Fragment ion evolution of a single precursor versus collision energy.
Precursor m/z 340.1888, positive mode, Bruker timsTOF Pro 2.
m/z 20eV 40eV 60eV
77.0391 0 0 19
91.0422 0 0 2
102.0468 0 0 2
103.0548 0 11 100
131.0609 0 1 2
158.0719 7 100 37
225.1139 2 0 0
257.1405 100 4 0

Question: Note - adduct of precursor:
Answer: [M+H]+
Question: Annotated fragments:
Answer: 257.1405 C14H17N4O+, 158.0719 C9H8N3+, 77.0391 C6H5+
Question: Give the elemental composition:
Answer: C17H21N7O
Question: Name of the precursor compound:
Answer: 4-{[(2S,4R)-4-methoxy-2-(4-methyl-4H-1,2,4-triazol-3-yl)pyrrolidin-1-yl]methyl}-2-phenyl-2H-1,2,3-triazole
Question: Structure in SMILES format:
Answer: COC1CC(c2nncn2C)N(Cc2cnn(-c3ccccc3)n2)C1
